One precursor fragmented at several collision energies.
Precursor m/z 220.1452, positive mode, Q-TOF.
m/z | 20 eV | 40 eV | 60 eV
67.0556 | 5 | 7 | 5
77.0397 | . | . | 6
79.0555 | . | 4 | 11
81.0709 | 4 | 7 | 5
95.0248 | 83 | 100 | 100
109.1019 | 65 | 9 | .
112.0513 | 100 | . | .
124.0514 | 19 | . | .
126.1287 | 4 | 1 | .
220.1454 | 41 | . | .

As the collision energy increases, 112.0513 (C4H6N3O+) gives way to 95.0248 (C4H3N2O+) as the dominant ion.
Adduct: [M+H-CH3OH]+
Fragments: 124.0514 C5H6N3O+, 112.0513 C4H6N3O+, 109.1019 C8H13+, 95.0248 C4H3N2O+, 79.0555 C6H7+
Formula: C13H21N3O2
Smiles: COC1(CNC(=O)c2cc[nH]n2)CCC(C)CC1
